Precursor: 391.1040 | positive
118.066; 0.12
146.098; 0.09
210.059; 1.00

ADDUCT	[M+H]+
FORMULA	C18H16F2N4O2S
SMILES	O=S1(=O)CCCN1c1ccc(CNc2ncnc3cc(F)c(F)cc23)cc1
INSTRUMENT	Bruker timsTOF Pro 2
COLLISION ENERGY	40 eV
CCS	191.5
